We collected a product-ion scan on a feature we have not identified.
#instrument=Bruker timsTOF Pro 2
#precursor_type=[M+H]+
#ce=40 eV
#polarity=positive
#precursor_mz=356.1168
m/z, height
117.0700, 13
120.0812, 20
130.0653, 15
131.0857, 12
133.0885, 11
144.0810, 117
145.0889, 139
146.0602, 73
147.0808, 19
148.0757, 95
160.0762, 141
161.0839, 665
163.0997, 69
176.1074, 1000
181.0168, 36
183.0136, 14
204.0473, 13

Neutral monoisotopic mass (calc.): 355.1088. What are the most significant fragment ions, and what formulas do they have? 181.0168 C8H6ClN2O+, 176.1074 C11H14NO+, 160.0762 C10H10NO+, 148.0757 C9H10NO+, 146.0602 C9H8NO+, 145.0889 C10H11N+, 144.0810 C10H10N+. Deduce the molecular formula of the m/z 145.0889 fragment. C10H11N+. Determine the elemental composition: C19H18ClN3O2. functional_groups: methoxy; aniline nitrogen; benzene ring; aryl chloride. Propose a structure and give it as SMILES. COc1ccc2c(c1NCc1nnc(-c3ccccc3Cl)o1)CCC2.
